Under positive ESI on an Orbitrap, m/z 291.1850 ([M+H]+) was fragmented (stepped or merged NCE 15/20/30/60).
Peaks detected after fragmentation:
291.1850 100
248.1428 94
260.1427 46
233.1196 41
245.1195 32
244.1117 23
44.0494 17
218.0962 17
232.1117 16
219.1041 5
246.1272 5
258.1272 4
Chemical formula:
C20H22N2
Deduced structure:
c12ccccc1C(=C1CCN(C)CC1)c1ncccc1CC2
Identity:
Azatadine
